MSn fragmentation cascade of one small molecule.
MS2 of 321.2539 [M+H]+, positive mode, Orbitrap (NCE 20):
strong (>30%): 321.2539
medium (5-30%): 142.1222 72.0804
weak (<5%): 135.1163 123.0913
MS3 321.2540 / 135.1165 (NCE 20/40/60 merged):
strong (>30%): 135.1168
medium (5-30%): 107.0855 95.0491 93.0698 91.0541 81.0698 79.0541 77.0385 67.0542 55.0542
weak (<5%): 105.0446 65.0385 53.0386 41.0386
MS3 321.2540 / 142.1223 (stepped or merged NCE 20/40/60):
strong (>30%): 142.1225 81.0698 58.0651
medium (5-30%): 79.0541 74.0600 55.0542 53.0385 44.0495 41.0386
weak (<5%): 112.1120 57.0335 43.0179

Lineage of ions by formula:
C19H33N2O2+, minus C9H18N2O2 gives C10H15+
C19H33N2O2+, minus C11H17NO gives C8H16NO+
Question: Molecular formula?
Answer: C19H32N2O2
Question: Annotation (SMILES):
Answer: CN(CC(=O)NC12CC3CC(CC(C3)C1)C2)CC1CCCC1O
